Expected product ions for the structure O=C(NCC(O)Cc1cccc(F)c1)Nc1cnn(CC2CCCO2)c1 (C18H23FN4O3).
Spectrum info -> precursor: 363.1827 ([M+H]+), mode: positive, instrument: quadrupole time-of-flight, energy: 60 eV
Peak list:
67.054 38
83.029 69
85.065 22
109.045 999
110.035 59
115.055 101
122.035 48
132.056 28
133.045 59
135.060 174
163.087 26
Collision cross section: 194.1
